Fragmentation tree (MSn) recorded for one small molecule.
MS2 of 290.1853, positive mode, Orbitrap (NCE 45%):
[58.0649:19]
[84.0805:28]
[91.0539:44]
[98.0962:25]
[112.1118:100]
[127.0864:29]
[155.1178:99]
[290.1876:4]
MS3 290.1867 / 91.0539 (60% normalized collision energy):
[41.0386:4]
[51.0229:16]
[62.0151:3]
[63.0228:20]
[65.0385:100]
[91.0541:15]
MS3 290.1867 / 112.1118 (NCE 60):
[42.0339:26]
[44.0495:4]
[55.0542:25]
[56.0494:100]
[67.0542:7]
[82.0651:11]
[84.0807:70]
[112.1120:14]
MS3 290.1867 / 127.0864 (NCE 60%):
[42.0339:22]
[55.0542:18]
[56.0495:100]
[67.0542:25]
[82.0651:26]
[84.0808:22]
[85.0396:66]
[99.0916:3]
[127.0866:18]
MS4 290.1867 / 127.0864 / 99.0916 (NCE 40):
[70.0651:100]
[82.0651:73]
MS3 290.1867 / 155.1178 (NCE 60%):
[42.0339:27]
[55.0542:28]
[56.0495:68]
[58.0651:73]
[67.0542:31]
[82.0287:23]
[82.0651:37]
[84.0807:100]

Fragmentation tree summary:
C16H24N3O2+, minus C9H17N3O2 gives C7H7+
C16H24N3O2+, minus C9H10N2O2 gives C7H14N+
C16H24N3O2+, minus C10H13NO gives C6H11N2O+, minus CO gives C5H11N2+
C16H24N3O2+, minus C8H9NO gives C8H15N2O+
Question: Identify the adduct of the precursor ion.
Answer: [M+H]+
Question: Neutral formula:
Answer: C16H23N3O2
Question: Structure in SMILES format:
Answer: CCN1CCCC1CNC(=O)C(=O)NCc1ccccc1
